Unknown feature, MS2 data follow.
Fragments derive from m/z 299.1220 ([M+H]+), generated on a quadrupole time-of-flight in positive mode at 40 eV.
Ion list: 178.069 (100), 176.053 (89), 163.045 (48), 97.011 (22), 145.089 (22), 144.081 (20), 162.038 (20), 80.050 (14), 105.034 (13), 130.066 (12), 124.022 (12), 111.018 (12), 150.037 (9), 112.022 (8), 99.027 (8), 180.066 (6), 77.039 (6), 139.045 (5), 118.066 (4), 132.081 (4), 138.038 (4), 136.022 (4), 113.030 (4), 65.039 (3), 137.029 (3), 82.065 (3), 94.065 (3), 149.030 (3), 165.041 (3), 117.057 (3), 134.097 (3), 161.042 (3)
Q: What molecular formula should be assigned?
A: C17H18N2OS
Q: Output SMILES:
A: C(NC(=O)c1ccccc1)(c1nc(C2CC2)cs1)C1CC1
